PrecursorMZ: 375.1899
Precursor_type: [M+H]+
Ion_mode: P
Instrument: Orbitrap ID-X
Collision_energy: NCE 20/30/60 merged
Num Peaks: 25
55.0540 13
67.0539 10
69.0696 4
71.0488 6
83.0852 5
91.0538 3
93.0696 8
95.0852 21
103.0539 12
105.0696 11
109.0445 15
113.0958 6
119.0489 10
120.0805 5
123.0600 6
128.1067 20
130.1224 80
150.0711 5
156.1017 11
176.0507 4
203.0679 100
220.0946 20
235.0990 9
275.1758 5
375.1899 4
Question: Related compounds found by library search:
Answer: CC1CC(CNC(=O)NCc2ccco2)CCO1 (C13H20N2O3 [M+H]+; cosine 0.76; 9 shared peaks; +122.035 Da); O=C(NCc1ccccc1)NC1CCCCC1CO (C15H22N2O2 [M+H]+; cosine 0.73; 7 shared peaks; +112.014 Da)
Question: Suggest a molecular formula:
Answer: C18H25F3N2O3
Question: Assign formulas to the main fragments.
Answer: 203.0679 C10H10F3O+, 130.1224 C7H16NO+, 95.0852 C7H11+
Question: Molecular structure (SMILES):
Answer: CC(CC1CCOC1)NC(=O)NCc1ccc(COCC(F)(F)F)cc1
